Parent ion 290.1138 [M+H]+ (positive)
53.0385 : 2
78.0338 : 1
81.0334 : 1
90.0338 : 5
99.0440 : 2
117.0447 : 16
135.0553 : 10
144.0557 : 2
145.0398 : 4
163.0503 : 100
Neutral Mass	289.1063
Candidate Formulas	C14H21ClFNS (-0.7 ppm), C14H15N3O4 (+0.9 ppm), C12H17F2N3OS (+1.7 ppm), C8H16N7O3P (+4.5 ppm); 17 CHNOPSFCl formulas within 5 ppm
Formula	C14H15N3O4
Fragments	145.0398 C8H5N2O+, 117.0447 C7H5N2+, 90.0338 C6H4N+
Smiles	O=C(NC1(C(=O)O)CCOCC1)c1cn2ccccc2n1
Instrument	Orbitrap ID-X
Collision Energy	NCE 60
